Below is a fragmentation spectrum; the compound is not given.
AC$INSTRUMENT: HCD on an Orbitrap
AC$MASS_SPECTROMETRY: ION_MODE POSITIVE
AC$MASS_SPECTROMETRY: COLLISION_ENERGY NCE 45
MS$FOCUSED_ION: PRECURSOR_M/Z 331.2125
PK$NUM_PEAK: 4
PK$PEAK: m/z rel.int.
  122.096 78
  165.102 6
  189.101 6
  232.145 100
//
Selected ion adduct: [M+H]+. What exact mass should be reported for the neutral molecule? 330.2056. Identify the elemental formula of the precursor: C18H27N4O2+. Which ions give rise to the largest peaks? 232.145 C13H18N3O+; 189.101 C11H13N2O+; 122.096 C8H12N+. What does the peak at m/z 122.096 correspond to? C8H12N+. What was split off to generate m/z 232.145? C5H9NO. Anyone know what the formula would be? C18H26N4O2. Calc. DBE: 8. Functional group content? amide; tertiary amine; pyrrolidine. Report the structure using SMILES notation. C1N(CC(=O)NCC2CC2)CC2CCCC12c1nnc(C2CC2)o1.
